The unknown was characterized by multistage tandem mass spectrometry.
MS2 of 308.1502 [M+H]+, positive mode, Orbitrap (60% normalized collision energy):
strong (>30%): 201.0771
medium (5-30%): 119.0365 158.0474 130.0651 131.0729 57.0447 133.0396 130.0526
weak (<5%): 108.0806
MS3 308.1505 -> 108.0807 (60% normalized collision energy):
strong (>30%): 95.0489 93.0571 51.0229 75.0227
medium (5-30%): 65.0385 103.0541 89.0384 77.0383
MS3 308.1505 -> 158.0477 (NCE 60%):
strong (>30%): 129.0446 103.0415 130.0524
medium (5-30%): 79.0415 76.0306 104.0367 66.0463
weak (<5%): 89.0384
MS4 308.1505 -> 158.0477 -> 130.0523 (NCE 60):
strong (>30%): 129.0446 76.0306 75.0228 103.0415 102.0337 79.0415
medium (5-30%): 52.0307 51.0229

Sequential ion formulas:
C17H18N5O+ -(C10H8N4O)-> C7H10N+
{"formula": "C17H17N5O", "smiles": "c1cc(-n2cc(C)nn2)ccc1NC(=O)Nc1ccccc1C", "name": "DDX3-IN-1"}
